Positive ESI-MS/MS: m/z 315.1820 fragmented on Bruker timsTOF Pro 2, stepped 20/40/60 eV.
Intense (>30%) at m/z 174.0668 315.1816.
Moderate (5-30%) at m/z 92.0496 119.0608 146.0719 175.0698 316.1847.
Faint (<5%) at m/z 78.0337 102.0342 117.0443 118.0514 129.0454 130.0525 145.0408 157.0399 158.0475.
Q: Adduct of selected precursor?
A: [M+H]+
Q: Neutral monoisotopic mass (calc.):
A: 314.1743
Q: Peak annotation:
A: 174.0668 C9H8N3O+; 119.0608 C7H7N2+; 92.0496 C6H6N+
Q: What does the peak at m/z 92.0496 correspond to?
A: C6H6N+
Q: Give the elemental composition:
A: C17H22N4O2
Q: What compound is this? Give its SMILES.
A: NCc1ccc2nc(C(=O)N3CCC(C4(O)CC4)CC3)cn2c1
Q: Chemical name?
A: 1-{1-[6-(aminomethyl)imidazo[1,2-a]pyridine-2-carbonyl]piperidin-4-yl}cyclopropan-1-ol
